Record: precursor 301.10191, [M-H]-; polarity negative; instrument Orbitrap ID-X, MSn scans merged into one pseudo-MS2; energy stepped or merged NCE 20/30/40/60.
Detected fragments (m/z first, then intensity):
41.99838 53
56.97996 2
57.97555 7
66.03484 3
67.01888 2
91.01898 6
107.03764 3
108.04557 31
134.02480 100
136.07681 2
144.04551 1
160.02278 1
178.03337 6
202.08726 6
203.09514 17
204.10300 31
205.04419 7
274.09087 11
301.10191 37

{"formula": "C16H18N2O2S", "smiles": "c1(NC(=O)C2CCCC2)cccc(OCc2cscn2)c1"}
